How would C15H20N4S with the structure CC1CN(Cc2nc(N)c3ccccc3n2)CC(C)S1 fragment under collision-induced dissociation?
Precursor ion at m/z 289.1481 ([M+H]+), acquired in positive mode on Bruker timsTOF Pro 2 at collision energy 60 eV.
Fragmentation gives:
abundant [>30%]:
102.037 [C4H8NS+]; 119.061; 129.045 [C8H5N2+]; 146.072 [C8H8N3+]; 159.080 [C9H9N3+]
less abundant [5-30%]:
73.011 [C3H5S+]; 75.024; 81.070 [C6H9+]; 84.081 [C5H10N+]; 92.049; 131.060 [C8H7N2+]; 143.061 [C9H7N2+]; 144.085 [C7H14NS+]; 158.071 [C9H8N3+]
low abundance [<5%]:
70.065 [C4H8N+]; 98.097 [C6H12N+]; 101.042 [C5H9S+]; 115.058 [C6H11S+]; 142.053 [C9H6N2+]; 183.079 [C11H9N3+]
CCS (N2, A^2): 167.1
